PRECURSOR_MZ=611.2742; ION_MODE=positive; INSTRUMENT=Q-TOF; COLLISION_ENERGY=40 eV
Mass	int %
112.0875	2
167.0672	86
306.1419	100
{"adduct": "[2M+H]+", "formula": "C16H17F2N3O", "smiles": "C1CCC1(C(=O)NCCc1cn[nH]c1)c1c(F)cccc1F", "name": "1-(2,6-difluorophenyl)-N-[2-(1H-pyrazol-4-yl)ethyl]cyclobutane-1-carboxamide"}
